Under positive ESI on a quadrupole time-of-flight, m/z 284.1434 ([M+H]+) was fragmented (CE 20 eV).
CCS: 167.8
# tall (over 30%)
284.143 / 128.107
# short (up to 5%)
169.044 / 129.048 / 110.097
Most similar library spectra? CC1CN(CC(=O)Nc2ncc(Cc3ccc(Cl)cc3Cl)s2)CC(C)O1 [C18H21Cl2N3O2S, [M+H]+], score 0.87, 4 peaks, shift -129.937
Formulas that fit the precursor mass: C13H18F5N (+0.6 ppm), C13H21N3O2S (+2.4 ppm), C8H16F3N7O (-2.5 ppm), C12H26ClNO2S (-4.1 ppm), C11H23FNO4P (+4.4 ppm); 19 CHNOPSFCl formulas within 10 ppm
Elemental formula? C13H21N3O2S
Sum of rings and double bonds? 5
Give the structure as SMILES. Cc1nc(NC(=O)CN2CC(C)OC(C)C2)sc1C
What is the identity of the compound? N-(4,5-dimethyl-1,3-thiazol-2-yl)-2-(2,6-dimethylmorpholin-4-yl)acetamide
